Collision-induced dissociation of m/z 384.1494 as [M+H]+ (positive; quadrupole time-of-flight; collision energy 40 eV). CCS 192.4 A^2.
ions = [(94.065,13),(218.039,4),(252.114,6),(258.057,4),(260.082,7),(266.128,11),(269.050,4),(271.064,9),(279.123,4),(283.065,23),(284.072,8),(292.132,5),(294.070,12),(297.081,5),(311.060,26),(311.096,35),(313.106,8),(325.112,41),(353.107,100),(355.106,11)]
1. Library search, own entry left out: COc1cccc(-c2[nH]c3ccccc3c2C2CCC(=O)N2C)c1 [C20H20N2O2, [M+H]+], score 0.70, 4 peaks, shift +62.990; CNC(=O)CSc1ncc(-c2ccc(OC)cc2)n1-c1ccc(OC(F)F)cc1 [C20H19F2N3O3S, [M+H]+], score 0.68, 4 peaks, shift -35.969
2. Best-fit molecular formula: C19H21N5O2S
3. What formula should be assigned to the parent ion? C19H22N5O2S+
4. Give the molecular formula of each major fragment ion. 353.107 C18H17N4O2S+, 325.112 C17H17N4OS+, 311.096 C16H15N4OS+, 311.060 C15H11N4O2S+, 294.070 C16H12N3OS+, 283.065 C14H11N4OS+, 271.064 C13H11N4OS+, 260.082 C16H10N3O+
5. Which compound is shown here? N-methyl-2-({3-oxo-4-phenyl-4,5,7,9-tetraazatricyclo[7.5.0.0,2,6]tetradeca-1,5,7-trien-8-yl}sulfanyl)acetamide
6. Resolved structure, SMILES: CNC(=O)CSc1nc2nn(-c3ccccc3)c(=O)c-2c2n1CCCCC2
